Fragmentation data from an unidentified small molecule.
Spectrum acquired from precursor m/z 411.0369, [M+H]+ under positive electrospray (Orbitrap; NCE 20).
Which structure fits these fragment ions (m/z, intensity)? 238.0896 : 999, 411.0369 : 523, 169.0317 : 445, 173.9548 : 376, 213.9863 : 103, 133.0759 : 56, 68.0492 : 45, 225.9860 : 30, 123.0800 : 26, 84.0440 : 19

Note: [M+H]+ assumed; M = 411.0369 - 1.0073 = 410.0296 Da.
Allowing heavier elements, C17H19BrN2O3S fits at -0.9 ppm (RDBE 9).
Reading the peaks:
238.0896 C12H16NO2S+, loss of C5H4BrNO
213.9863 C8H9BrNO+, loss of C9H11NO2S
173.9548 C5H5BrNO+, loss of C12H15NO2S
169.0317 C8H9O2S+, loss of C9H11BrN2O
133.0759 C8H9N2+, loss of C9H11BrO3S
Observed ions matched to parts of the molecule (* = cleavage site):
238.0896 *C1CCN(S(=O)(=O)c2ccc(C)c(C)c2)C1
173.9548 *Oc1ncccc1Br
169.0317 *S(=O)(=O)c1ccc(C)c(C)c1
We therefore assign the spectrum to Cc1ccc(S(=O)(=O)N2CCC(Oc3ncccc3Br)C2)cc1C, a compound of formula C17H19BrN2O3S.
